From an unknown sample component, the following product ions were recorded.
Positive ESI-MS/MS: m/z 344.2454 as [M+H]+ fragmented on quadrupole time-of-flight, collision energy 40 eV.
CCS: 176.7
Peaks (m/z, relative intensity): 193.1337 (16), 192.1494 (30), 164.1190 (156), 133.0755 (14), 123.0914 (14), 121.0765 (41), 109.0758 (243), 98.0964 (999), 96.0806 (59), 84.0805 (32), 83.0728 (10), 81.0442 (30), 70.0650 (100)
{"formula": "C19H29N5O", "smiles": "CCn1nccc1C1OCCCC1CN1CCC(n2ccnc2)CC1"}
